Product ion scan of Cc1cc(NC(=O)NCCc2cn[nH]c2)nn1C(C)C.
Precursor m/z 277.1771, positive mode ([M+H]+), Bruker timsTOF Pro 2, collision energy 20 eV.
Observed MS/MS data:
MZ=95.0610 ab=30 annotation=C5H7N2+
MZ=98.0718 ab=7 annotation=C4H8N3+
MZ=112.0875 ab=17 annotation=C5H10N3+
MZ=124.0512 ab=15 annotation=C5H6N3O+
MZ=140.1190 ab=19 annotation=C7H14N3+
MZ=166.0984 ab=82 annotation=C8H12N3O+
MZ=235.1309 ab=7 annotation=C10H15N6O+
MZ=277.1779 ab=100 annotation=C13H21N6O+
Ion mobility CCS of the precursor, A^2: 166.8
